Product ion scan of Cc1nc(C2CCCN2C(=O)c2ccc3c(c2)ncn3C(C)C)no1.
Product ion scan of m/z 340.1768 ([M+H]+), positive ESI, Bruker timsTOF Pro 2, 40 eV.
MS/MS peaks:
117.0455|0.16, 145.0405|0.84, 159.0922|0.03, 187.0872|1.00
CCS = 186.8
